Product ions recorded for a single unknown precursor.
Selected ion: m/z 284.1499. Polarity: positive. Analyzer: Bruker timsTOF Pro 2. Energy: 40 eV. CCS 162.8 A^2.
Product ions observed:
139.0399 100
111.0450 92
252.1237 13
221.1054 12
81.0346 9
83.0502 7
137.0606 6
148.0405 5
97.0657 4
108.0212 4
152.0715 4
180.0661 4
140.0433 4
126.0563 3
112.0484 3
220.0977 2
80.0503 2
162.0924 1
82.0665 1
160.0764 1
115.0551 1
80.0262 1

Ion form [M+H]+; neutral M computed as 284.1499 - 1.0073 = 283.1426.
Searched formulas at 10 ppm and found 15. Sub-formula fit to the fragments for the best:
C14H21NO5 +2.3 ppm, 94%
C12H23F2NO2S +3.1 ppm, 55%
C12H18FN5O2 -6.5 ppm, 57%
The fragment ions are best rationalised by C14H21NO5 (delta +2.3 ppm, RDBE 5).
The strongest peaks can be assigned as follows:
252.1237 C13H18NO4+, loss of methanol (CH4O)
221.1054 C12H15NO3+, loss of C2H7O2
148.0405 C8H6NO2+, loss of C6H16O3
139.0399 C7H7O3+, loss of C7H15NO2
111.0450 C6H7O2+, loss of C8H15NO3
83.0502 C5H7O+, loss of C9H15NO4
81.0346 C5H5O+, loss of C9H17NO4
Match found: C14H21NO5 / COCc1ccc(C(=O)N2CC(OC)CC2COC)o1
